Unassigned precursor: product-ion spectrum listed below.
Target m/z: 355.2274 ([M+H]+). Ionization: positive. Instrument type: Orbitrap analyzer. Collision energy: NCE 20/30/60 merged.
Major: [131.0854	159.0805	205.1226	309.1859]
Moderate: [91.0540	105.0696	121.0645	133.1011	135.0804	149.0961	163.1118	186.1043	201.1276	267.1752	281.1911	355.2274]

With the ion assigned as [M+H]+, the free molecule has mass 355.2274 - 1.0073 = 354.2201.
17 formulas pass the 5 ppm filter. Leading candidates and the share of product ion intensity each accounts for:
C16H30N6OS -0.2 ppm, 100%
C23H30O3 +1.8 ppm, 100%
C18H31ClN4O +4.2 ppm, 80%
C17H31N4O2P +4.7 ppm, 100%
Rather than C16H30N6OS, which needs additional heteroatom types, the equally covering C23H30O3 is selected (+1.8 ppm, RDBE 9).
What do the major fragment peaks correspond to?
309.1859 C21H25O2+, loss of ethanol (C2H6O)
205.1226 C13H17O2+, loss of C10H14O
159.0805 C11H11O+, loss of C12H20O2
131.0854 C10H11+, loss of C13H20O3
91.0540 C7H7+, loss of C16H24O3; benzyl/tropylium
Suggested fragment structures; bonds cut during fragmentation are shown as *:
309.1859 *C(=O)C=C(C)C=CC=C(C)C=Cc1c(C)cc(OC)c(C)c1C
205.1226 *C=CC(C)=CC=CC(C)=CC(=O)OCC
131.0854 *C=CC(C)=CC=CC(C)=C*
91.0540 *C=CC=C(C)C=C*
The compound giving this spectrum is etretinate, C23H30O3, SMILES CCOC(=O)C=C(C)C=CC=C(C)C=Cc1c(C)cc(OC)c(C)c1C.
This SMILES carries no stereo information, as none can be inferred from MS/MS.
